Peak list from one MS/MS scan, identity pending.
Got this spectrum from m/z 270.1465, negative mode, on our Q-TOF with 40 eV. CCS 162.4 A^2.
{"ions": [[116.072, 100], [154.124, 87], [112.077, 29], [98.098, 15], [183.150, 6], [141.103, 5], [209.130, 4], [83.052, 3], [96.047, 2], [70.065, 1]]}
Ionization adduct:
[M-H]-
Exact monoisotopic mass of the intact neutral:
271.1532
Formula, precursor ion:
C12H20N3O4-
What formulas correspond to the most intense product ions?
183.150 C10H19N2O-; 154.124 C9H16NO-; 116.072 C5H10NO2-; 112.077 C6H10NO-; 98.098 C6H12N-
Assign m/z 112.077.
C6H10NO-
Which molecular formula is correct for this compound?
C12H21N3O4
Anyone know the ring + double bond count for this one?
4
Structure, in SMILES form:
CC(C)N(CC(=O)O)C(=O)C1CCCN(C(N)=O)C1
